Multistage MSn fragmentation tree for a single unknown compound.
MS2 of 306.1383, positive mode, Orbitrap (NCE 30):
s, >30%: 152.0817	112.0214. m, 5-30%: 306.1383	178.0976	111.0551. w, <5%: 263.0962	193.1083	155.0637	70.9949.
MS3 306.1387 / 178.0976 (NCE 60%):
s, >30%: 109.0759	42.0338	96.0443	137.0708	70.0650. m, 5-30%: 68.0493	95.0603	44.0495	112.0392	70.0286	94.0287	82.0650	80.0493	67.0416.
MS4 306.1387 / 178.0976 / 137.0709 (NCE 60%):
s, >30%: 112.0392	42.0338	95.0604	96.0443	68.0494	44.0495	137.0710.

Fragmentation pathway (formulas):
C14H20N5OS+, minus C5H8N2S gives C9H12N3O+, minus C2H3N gives C7H9N2O+
1. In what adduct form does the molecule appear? [M+H]+
2. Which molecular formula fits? C14H19N5OS
3. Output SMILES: COc1cc(N2CCN(Cc3csc(C)n3)CC2)ncn1
